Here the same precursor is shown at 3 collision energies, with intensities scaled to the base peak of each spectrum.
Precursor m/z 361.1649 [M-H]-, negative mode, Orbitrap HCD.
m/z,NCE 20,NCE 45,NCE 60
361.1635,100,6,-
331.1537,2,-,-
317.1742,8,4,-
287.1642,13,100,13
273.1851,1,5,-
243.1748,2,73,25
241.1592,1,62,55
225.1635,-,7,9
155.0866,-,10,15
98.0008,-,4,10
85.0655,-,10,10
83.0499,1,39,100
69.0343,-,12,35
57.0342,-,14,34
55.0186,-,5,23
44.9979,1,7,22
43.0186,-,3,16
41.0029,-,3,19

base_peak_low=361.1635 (C20H25O6-); base_peak_high=83.0499 (C5H7O-)
Q: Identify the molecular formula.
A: C20H26O6
Q: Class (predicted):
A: Prenol lipids / Terpene lactones
Q: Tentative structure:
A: CC1CCC23COC(=O)C2=CC(O)CC3C1(C)CCC1=CC(=O)OC1O
